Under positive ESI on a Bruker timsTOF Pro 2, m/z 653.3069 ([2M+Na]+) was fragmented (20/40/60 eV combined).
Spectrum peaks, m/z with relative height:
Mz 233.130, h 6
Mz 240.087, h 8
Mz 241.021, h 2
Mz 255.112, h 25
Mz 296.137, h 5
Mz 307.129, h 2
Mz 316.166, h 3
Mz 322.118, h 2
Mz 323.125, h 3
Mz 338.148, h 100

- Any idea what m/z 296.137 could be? C15H19N3NaO2+
- Best-fit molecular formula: C17H21N3O3
- Candidate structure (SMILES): COc1ccc(C(=O)N2CCCC2)cc1NCc1cc(C)on1
- Title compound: 2-methoxy-N-[(5-methyl-1,2-oxazol-3-yl)methyl]-5-(pyrrolidine-1-carbonyl)aniline
